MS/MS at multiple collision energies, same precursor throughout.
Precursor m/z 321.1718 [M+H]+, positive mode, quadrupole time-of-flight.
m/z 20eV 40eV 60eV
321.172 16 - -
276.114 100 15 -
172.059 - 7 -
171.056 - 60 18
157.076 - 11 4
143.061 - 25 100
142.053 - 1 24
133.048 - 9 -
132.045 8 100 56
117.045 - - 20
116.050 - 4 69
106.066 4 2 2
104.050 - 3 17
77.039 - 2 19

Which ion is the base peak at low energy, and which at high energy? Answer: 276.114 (C17H14N3O+) and 143.061 (C9H7N2+), respectively.
{"fragments": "276.114 C17H14N3O+; 171.056 C10H7N2O+; 157.076 C10H9N2+; 143.061 C9H7N2+; 142.053 C9H6N2+; 132.045 C8H6NO+; 117.045 C7H5N2+; 116.050 C8H6N+", "formula": "C19H20N4O", "smiles": "CCNCc1ccccc1NC(=O)c1cccc(-n2cccn2)c1", "name": "N-{2-[(ethylamino)methyl]phenyl}-3-(1H-pyrazol-1-yl)benzamide"}
